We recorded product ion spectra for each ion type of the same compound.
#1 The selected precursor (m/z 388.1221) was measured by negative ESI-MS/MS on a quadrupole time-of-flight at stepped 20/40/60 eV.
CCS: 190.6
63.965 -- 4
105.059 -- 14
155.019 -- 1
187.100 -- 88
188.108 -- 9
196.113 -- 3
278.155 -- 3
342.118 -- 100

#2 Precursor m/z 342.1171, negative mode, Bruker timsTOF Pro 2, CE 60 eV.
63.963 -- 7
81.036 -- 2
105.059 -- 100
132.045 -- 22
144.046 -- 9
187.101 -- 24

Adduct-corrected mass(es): 343.1239 from 388.1221 as [M+HCOO]-; 343.1244 from 342.1171 as [M-H]-.
1. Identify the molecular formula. C19H21NO3S
2. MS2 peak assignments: from the [M+HCOO]- precursor, 342.118 C19H20NO3S-, 188.108 C12H14NO-, 105.059 C7H7N-
3. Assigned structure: CC1CC1C(=O)Nc1cccc(CS(=O)(=O)Cc2ccccc2)c1
4. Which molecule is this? 2-methyl-N-[3-(phenylmethanesulfonylmethyl)phenyl]cyclopropane-1-carboxamide
